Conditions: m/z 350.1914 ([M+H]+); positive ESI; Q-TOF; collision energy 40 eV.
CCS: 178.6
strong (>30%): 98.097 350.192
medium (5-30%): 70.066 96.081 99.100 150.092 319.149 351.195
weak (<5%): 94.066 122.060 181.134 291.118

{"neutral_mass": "349.1835", "precursor_ion": "C15H29FN3O3S+", "fragments": "319.149 C14H24FN2O3S+, 150.092 C9H12NO+, 98.097 C6H12N+, 96.081 C6H10N+, 70.066 C4H8N+", "neutral_losses": "CH5N (methylamine) to 319.149", "diagnostic_ions": "70.066 = pyrrolinium (proline/pyrrolidine immonium)", "formula": "C15H28FN3O3S", "rdbe": "3", "groups": "lactam, tertiary amine, sulfonamide, piperidine", "smiles": "O=S(=O)(CC(C)(C)CF)NC1CC(=O)N(C2CCN(C)CC2)C1"}
